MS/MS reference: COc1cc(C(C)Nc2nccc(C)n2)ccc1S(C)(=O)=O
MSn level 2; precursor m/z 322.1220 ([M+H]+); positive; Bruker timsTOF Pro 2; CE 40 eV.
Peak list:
91.0548=9 C7H7+ / 93.0451=14 C5H5N2+ / 107.0500=2 C7H7O+ / 110.0716=100 C5H8N3+ / 119.0495=12 / 121.0651=19 / 134.0732=4 / 135.0443=16 / 151.0757=27 / 213.0581=2 C10H13O3S+
